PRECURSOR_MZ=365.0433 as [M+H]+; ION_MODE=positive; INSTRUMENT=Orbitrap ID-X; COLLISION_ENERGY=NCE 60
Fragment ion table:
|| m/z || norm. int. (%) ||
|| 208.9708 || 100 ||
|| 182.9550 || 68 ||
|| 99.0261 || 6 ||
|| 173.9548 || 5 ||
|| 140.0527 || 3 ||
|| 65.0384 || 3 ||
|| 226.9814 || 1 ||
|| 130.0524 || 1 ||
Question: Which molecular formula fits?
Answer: C15H17BrN4S
Question: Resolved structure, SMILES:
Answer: C(NCCc1sc(C)nc1C)c1cn2ccc(Br)cc2n1
